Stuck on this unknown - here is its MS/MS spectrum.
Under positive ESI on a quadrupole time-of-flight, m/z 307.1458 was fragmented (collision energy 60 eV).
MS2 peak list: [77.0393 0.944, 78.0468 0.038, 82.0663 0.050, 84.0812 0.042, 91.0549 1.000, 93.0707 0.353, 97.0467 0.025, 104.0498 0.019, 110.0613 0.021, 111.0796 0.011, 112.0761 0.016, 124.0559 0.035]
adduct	[M+H]+
formula	C16H19FN2O3
smiles	Cc1cccc(NC(=O)C(=O)N2C3CCC2CC(O)C3)c1F
name	N-(2-fluoro-3-methylphenyl)-2-{3-hydroxy-8-azabicyclo[3.2.1]octan-8-yl}-2-oxoacetamide
